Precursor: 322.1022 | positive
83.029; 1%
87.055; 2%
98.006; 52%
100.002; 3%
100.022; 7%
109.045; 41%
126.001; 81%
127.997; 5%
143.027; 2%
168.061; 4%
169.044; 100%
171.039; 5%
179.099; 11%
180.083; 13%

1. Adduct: [M+H]+
2. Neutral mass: 321.0947
3. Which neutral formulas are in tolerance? C15H16FN3O2S (+0.6 ppm), C15H13F6N (-0.9 ppm), C10H19F3NO5P (-1.2 ppm), C12H17F2N3O3S (-2.9 ppm), C10H17ClFN7S (+3.3 ppm); 61 CHNOPSFCl formulas within 10 ppm
4. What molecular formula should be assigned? C15H16FN3O2S
5. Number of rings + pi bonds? 9
6. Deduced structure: c1cc(CC(=O)NCCNC(=O)c2cnc(C)s2)ccc1F
7. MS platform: Bruker timsTOF Pro 2
8. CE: 40 eV
9. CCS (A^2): 163.7
